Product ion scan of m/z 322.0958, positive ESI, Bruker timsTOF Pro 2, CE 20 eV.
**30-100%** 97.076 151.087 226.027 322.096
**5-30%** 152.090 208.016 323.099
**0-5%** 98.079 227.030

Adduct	[M+H]+
Candidate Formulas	C8H16ClN9OS (-0.6 ppm), C16H11F4N3 (-1.2 ppm), C15H16ClN3O3 (+1.6 ppm), C11H22Cl2FNO4 (-7.7 ppm), C11H12ClN9O (+9.9 ppm); 68 CHNOPSFCl formulas within 10 ppm
Formula	C15H16ClN3O3
Smiles	Cc1cc(C)n(CCC(=O)Nc2cc(Cl)cc(C(=O)O)c2)n1
